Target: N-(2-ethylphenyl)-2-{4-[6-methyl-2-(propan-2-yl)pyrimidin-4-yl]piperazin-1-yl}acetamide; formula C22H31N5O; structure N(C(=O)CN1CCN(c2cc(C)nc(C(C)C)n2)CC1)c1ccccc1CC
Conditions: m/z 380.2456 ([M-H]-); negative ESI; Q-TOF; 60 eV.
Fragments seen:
>30%: 150.103 [C8H12N3-] | 5-30%: 149.107 [C9H13N2-]	176.119 [C10H14N3-]
CCS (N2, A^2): 210.7
